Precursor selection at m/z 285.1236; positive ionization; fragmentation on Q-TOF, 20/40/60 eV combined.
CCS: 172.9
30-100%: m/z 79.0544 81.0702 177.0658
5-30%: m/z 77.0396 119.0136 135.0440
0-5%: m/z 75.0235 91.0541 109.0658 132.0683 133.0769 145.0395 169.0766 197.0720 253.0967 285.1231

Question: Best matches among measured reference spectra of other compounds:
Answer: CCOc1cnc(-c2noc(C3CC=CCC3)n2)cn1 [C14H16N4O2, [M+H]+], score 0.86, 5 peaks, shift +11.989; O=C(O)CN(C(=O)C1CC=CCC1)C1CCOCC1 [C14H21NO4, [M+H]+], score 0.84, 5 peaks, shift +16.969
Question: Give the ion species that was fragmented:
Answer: [M+H-H2O]+
Question: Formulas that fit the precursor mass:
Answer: C16H18N2O4 (+0.8 ppm), C12H25F2O2PS (-4.0 ppm), C11H24FO6P (-8.5 ppm), C12H14N8O2 (+9.7 ppm); 41 CHNOPSFCl formulas within 10 ppm
Question: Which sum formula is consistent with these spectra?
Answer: C16H18N2O4
Question: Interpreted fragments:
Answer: 177.0658 C9H9N2O2+, 135.0440 C8H7O2+, 119.0136 C7H3O2+, 81.0702 C6H9+, 79.0544 C6H7+
Question: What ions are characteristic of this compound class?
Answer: 77.0396 = phenyl
Question: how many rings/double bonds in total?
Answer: 9
Question: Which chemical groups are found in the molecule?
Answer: ester, alcohol, methoxy, benzene ring
Question: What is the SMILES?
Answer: COC(=O)c1ccc(-c2noc(CC3(O)CCCC3)n2)cc1
